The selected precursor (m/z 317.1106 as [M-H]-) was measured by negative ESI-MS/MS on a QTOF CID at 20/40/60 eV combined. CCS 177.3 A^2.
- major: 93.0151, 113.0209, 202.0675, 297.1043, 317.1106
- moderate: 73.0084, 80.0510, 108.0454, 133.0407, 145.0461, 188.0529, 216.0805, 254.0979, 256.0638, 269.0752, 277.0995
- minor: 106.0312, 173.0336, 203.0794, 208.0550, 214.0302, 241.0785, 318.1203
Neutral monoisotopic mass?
318.1180
Parent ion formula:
C17H15F2N2O2-
Identify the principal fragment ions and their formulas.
297.1043 C17H14FN2O2-; 277.0995 C17H13N2O2-; 145.0461 C10H6F-; 133.0407 C7H5N2O-; 113.0209 C6H3F2-; 108.0454 C6H6NO-; 93.0151 C6H2F-; 73.0084 C6H-
Deduce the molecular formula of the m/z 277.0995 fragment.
C17H13N2O2-
Identify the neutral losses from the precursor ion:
FH (hydrogen fluoride) to 297.1043
Determine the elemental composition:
C17H16F2N2O2
Hydrogen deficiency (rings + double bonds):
10
Notes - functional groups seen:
amide, benzene ring, pyridine, aryl fluoride
Translate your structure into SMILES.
c1cc(C(=O)NC(c2cc(F)ccc2F)C2CC2)cc(=O)n1C
